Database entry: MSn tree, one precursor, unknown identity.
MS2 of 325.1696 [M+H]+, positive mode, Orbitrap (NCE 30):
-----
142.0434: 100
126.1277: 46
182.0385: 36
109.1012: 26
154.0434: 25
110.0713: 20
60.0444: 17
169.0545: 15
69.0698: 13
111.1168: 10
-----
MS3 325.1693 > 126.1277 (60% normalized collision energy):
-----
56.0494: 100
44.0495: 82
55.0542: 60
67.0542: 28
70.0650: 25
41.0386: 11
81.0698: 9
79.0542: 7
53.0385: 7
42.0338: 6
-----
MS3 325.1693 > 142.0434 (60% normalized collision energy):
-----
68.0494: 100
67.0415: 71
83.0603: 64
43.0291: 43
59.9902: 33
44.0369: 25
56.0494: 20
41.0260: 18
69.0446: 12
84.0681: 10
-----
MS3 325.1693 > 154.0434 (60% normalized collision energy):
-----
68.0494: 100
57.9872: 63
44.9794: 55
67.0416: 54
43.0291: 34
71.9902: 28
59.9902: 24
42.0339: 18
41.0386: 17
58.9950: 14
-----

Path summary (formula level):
C15H25N4O2S+ -(C7H9N3O2S)-> C8H16N+
C15H25N4O2S+ -(C10H17NO2)-> C5H8N3S+
C15H25N4O2S+ -(C9H17NO2)-> C6H8N3S+
Formula	C15H24N4O2S
Smiles	CC1CCCC(NC(=O)C[S+]([O-])c2n[nH]c(C3CC3)n2)C1C
